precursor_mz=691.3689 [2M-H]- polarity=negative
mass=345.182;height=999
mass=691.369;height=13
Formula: C19H26N2O4
Instrument: Bruker timsTOF Pro 2
Collision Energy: 20 eV
Ccs: 262.2
